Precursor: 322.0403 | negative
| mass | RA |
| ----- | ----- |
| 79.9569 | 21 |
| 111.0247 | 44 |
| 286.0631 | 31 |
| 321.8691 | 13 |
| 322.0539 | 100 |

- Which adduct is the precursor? [M+Cl]-
- Calculate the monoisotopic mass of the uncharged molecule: 287.0713
- Which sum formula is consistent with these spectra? C16H14ClNO2
- What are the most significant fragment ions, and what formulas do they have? 286.0631 C16H13ClNO2-
- Proposed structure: COc1cccc(NC(=O)C=Cc2ccc(Cl)cc2)c1
- What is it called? 2-Propenamide, 3-(4-chlorophenyl)-N-(3-methoxyphenyl)-
- MS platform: Orbitrap ID-X
- CE: merged NCE 15/20/60
